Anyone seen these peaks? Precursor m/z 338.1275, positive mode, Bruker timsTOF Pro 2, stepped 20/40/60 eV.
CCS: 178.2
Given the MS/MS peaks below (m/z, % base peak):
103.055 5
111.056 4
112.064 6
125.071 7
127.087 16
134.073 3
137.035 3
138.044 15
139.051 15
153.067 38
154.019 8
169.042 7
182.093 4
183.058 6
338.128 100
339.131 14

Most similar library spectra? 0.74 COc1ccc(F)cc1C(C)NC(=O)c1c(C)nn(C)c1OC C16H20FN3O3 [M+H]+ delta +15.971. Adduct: [M+H]+. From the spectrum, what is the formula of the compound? C16H20ClN3O3. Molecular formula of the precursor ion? C16H21ClN3O3+. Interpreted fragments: 182.093 C8H12N3O2+; 169.042 C9H10ClO+; 153.067 C7H9N2O2+; 139.051 C6H7N2O2+; 127.087 C6H11N2O+; 125.071 C6H9N2O+; 112.064 C5H8N2O+; 103.055 C8H7+. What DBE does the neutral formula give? 8. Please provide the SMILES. COc1ccc(Cl)cc1CCNC(=O)c1c(C)nn(C)c1OC.
